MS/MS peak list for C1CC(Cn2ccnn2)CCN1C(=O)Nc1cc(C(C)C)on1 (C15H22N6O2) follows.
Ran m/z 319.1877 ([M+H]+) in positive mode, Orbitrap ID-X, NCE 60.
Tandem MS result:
low abundance (<5%): [41.0386 [C3H5+]	42.0338 [C2H4N+]	43.0542 [C3H7+]	55.0541 [C4H7+]	67.0541 [C5H7+]	69.0082 [C2HN2O+]	70.0398 [C2H4N3+]	70.0650 [C4H8N+]	82.0650 [C5H8N+]	96.0806 [C6H10N+]]
less abundant (5-30%): [44.0495 [C2H6N+]	56.0494 [C3H6N+]	69.0697 [C5H9+]	69.9922	79.0541 [C6H7+]	81.0698 [C6H9+]	153.0658 [C7H9N2O2+]]
abundant (>30%): [97.0395 [C4H5N2O+]	98.0963 [C6H12N+]]
